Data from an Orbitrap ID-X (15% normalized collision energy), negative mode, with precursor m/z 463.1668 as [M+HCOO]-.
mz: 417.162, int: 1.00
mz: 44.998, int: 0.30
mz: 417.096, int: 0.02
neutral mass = 418.1693
formula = C25H23FN2O3
fragments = 417.162 C25H22FN2O3-
smiles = C1(O)CC(C(=O)NCc2ccc(-c3ccccc3)cc2)N(C(=O)c2ccc(F)cc2)C1
